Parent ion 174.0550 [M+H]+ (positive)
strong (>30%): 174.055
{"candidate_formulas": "C10H7NO2 (+0.3 ppm)", "formula": "C10H7NO2", "instrument": "Orbitrap ID-X", "collision_energy": "15% (normalized)"}
